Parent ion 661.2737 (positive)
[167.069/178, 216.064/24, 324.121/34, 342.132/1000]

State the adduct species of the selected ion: [2M+Na]+. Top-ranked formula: C17H21NO5. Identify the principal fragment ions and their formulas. 342.132 C17H21NNaO5+, 324.121 C17H19NNaO4+. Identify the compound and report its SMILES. O=C(O)C1c2ccccc2OCCN1C(=O)CC1(O)CCCC1. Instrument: Bruker timsTOF Pro 2. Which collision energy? 40 eV. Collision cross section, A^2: 249.6.
